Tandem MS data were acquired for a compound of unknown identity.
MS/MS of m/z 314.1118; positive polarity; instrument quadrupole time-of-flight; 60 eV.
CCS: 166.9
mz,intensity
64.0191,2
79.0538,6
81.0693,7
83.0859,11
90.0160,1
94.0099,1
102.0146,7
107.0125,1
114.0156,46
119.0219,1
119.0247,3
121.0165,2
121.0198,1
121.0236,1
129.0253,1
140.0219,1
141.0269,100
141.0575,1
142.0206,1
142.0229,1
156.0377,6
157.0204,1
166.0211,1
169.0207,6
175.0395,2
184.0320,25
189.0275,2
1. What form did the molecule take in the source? [M+H]+
2. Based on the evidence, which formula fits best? C14H14F3N3O2
3. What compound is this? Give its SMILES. CC(c1nc(-c2ccc(C(F)(F)F)[nH]c2=O)no1)C1CCC1
